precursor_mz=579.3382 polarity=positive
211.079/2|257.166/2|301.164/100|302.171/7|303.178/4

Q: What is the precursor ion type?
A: [2M+Na]+
Q: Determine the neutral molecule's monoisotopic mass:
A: 278.1743
Q: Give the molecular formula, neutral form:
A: C14H22N4O2
Q: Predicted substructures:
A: amide, morpholine
Q: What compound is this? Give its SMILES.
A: n1nc[nH]c1CCC(=O)N1CC(C)(C)OC2CCCC21
Q: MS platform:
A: Bruker timsTOF Pro 2
Q: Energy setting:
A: 60 eV
Q: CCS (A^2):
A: 242.0
